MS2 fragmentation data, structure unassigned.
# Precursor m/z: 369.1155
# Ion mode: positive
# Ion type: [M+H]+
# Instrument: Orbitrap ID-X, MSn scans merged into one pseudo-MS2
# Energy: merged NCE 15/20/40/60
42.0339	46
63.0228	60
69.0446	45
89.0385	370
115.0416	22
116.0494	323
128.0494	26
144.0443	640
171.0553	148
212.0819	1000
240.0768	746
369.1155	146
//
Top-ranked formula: C19H14F2N4O2. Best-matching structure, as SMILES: Cc1nnc(-c2cc3ccccc3n2CC(=O)Nc2ccc(F)cc2F)o1.
